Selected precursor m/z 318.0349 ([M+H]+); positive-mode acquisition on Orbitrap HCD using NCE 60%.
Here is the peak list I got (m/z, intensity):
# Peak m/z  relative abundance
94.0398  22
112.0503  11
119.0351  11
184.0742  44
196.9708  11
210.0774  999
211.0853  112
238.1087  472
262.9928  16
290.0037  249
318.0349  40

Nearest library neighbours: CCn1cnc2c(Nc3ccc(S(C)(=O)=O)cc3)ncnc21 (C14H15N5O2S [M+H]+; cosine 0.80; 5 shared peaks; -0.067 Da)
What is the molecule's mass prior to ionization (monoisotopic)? 317.0276
Determine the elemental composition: C13H12BrN5
Formula, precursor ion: C13H13BrN5+
Candidate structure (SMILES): CCn1cnc2c(Nc3cccc(Br)c3)ncnc21
